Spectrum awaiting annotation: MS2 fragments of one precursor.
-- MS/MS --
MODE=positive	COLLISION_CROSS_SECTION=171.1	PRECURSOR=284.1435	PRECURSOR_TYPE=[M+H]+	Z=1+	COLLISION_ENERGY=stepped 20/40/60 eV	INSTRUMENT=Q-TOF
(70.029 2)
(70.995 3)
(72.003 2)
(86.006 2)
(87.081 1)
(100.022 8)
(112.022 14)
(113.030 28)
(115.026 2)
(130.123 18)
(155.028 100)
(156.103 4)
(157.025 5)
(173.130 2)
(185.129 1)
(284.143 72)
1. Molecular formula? C13H21N3O2S
2. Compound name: 2-ethyl-2-methyl-N-[(2-methyl-1,3-thiazol-5-yl)methyl]morpholine-4-carboxamide
3. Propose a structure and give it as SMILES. CCC1(C)CN(C(=O)NCc2cnc(C)s2)CCO1
